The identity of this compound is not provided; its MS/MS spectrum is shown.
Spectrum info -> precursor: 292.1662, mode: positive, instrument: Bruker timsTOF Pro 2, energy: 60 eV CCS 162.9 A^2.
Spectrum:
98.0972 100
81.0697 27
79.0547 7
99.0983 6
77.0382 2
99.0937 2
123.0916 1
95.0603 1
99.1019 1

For [M+H-CH3OH]+ the neutral molecule weighs 292.1662 + 31.0189 = 323.1851.
We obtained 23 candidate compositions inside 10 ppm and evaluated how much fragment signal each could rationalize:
C9H25N9O2S -0.2 ppm, 95%
C16H25N3O4 +2.0 ppm, 95%
C10H26N7O3P +5.1 ppm, 95%
C14H22FN7O -5.7 ppm, 95%
C9H22FN9O3 +6.7 ppm, 95%
Candidate C16H25N3O4 preferred (+2.0 ppm, RDBE 6); candidates such as C9H25N9O2S achieve the same coverage only with more heteroatom kinds.
Interpreting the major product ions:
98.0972 C6H12N+, loss of C9H10N2O3
81.0697 C6H9+, loss of C9H13N3O3
79.0547 C6H7+, loss of C9H15N3O3
Pieces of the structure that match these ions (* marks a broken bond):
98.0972 *NC1(*)CCCCC1
81.0697 *C1(*)CCCCC1
79.0547 *C1(*)CCCCC1
The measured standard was N-{1-[5-(4-methoxyoxan-4-yl)-1,2,4-oxadiazol-3-yl]cyclohexyl}acetamide (C16H25N3O4), SMILES n1c(C2(NC(C)=O)CCCCC2)noc1C1(OC)CCOCC1.
Isomers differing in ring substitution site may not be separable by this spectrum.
